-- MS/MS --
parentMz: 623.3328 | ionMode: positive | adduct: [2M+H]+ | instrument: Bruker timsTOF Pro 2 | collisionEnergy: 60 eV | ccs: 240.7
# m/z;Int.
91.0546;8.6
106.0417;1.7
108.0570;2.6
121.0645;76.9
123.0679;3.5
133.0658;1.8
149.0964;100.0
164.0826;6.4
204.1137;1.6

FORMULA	C18H21N3O2
FRAGMENTS	164.0826 C8H10N3O+; 149.0964 C10H13O+; 121.0645 C8H9O+; 91.0546 C7H7+
SMILES	CCN(C(=O)c1cc(C#N)c[nH]1)C(C)Cc1ccc(OC)cc1
NAME	4-cyano-N-ethyl-N-[1-(4-methoxyphenyl)propan-2-yl]-1H-pyrrole-2-carboxamide
